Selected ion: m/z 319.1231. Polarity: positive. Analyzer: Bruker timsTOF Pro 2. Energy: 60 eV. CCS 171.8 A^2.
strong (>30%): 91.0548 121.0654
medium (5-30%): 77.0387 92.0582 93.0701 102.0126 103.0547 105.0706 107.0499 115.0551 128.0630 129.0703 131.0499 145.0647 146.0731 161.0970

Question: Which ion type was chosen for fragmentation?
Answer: [M+H]+
Question: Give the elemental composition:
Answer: C15H18N4O2S
Question: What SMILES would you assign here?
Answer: COc1ccccc1C1CCCN1CC(=O)Nc1nncs1
